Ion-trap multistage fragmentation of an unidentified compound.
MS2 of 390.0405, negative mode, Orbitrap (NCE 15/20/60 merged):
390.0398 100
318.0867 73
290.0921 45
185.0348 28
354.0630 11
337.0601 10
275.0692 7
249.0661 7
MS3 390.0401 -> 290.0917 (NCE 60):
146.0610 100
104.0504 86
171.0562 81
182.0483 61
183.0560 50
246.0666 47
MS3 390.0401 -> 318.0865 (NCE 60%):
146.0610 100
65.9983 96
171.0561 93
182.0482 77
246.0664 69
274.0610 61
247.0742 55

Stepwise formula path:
C18H14Cl2N3O3- -(CH2Cl2O)-> C17H12N3O2-
C18H14Cl2N3O3- -(Cl2H2)-> C18H12N3O3-
1. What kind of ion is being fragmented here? [M-H]-
2. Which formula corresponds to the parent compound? C18H15Cl2N3O3
3. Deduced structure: Cc1noc(C)c1-c1cc(Cl)c(Nc2ccccc2C(=O)NO)c(Cl)c1
